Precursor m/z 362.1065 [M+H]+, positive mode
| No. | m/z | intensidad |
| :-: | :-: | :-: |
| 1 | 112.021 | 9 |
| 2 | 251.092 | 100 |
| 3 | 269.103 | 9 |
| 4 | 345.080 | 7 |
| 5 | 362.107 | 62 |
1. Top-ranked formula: C19H15N5OS
2. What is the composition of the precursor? C19H16N5OS+
3. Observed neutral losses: H3N (ammonia) to 345.080
4. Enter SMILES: Cc1nn(-c2ccccc2)c2nc3c(cc12)C(=O)NC(c1cccs1)N3
5. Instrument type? Orbitrap ID-X
6. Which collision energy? 20% (normalized)
